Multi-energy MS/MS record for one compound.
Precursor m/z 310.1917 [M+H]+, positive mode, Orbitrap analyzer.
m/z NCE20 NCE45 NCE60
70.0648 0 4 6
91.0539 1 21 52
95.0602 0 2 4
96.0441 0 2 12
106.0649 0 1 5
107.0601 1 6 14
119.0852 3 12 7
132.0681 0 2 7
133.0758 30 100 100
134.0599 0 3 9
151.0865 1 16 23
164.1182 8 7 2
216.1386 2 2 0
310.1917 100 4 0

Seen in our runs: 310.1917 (C19H24N3O+) tops the low-energy scan, 133.0758 (C8H9N2+) tops the high-energy scan.
- Which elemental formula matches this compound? C19H23N3O
- Output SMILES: CCC(C(=O)N(C)C1CN(c2ccccn2)C1)c1ccccc1
